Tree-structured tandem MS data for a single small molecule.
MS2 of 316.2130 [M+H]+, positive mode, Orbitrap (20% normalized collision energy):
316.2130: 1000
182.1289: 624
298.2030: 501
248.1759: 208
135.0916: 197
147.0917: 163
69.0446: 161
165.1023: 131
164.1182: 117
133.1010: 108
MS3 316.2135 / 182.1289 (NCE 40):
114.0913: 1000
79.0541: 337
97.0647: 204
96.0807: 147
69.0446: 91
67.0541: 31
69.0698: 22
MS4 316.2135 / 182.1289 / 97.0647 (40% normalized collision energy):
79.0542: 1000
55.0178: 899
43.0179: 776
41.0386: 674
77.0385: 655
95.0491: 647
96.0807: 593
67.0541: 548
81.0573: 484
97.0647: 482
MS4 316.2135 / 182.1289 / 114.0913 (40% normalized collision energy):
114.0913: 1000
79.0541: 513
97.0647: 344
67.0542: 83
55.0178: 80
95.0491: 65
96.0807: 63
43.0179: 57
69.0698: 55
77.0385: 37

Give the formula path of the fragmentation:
C17H26N5O+, minus C8H10N2 gives C9H16N3O+, minus C3H7N3 gives C6H9O+
C17H26N5O+, minus C8H10N2 gives C9H16N3O+, minus C3H4N2 gives C6H12NO+
Molecular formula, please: C17H25N5O
Annotation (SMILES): OC1CC(Cn2cccn2)CC1NCc1cc(C2CCC2)[nH]n1
